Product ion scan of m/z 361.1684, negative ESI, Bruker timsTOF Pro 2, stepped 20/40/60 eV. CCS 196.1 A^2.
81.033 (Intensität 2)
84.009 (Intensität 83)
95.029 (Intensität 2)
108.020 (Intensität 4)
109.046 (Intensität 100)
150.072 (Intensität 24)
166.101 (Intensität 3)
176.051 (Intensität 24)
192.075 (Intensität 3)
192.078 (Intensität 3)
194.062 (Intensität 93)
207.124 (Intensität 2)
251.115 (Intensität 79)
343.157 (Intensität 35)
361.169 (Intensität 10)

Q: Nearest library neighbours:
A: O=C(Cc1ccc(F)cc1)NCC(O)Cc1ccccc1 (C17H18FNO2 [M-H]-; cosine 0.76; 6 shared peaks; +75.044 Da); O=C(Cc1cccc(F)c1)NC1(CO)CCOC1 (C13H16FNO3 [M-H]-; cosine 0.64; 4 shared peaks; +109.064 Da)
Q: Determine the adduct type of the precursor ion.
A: [M-H]-
Q: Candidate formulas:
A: C18H23FN4O3 (+0.7 ppm), C17H30O6S (-1.7 ppm), C15H30ClF3N2S (-3.7 ppm), C21H22N4O2 (+3.9 ppm); 62 CHNOPSFCl formulas within 10 ppm
Q: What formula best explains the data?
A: C18H23FN4O3
Q: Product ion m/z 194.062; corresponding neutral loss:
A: C8H13N3O
Q: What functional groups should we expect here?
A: alcohol, urea, benzene ring, pyrazole, aryl fluoride
Q: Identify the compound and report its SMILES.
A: n1cc(NC(=O)NCC(O)Cc2cccc(F)c2)cn1CC1CCCO1
